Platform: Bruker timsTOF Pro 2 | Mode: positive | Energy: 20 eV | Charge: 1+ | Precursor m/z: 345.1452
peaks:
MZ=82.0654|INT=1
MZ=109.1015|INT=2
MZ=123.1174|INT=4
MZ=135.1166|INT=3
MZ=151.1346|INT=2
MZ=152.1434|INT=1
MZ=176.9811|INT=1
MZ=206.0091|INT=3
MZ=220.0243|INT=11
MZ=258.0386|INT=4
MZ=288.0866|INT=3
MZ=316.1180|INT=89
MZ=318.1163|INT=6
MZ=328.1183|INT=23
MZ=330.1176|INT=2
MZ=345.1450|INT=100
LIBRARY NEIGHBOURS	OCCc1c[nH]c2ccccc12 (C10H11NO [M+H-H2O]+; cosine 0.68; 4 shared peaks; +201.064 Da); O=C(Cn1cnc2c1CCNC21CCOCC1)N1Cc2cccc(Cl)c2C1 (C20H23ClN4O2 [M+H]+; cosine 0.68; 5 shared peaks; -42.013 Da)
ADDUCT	[M+H]+
CANDIDATE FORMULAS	C10H22ClFN6O4 (+1.2 ppm), C16H22F2N2O2S (+2.7 ppm), C10H25ClN6O3S (-5.3 ppm), C9H19F3N8OS (+7.2 ppm), C13H24Cl2F2N4 (+9.6 ppm); 71 CHNOPSFCl formulas within 10 ppm
FORMULA	C16H22F2N2O2S
PRECURSOR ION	C16H23F2N2O2S+
FRAGMENTS	328.1183 C16H20F2NO2S+; 316.1180 C15H20F2NO2S+; 220.0243 C8H8F2NO2S+; 206.0091 C7H6F2NO2S+; 123.1174 C9H15+
NEUTRAL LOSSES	H3N (ammonia) to 328.1183
SMILES	O=S(=O)(c1cc(F)cc(F)c1)N1CCC(C2NCC2(C)C)CC1
